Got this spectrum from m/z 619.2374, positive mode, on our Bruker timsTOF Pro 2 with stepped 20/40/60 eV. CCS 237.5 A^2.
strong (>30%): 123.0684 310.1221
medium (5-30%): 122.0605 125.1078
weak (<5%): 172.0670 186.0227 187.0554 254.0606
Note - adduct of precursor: [2M+H]+. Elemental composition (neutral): C14H19N3O3S. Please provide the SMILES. CCC(C)n1cnc(S(=O)(=O)Nc2ccc(C)c(O)c2)c1.
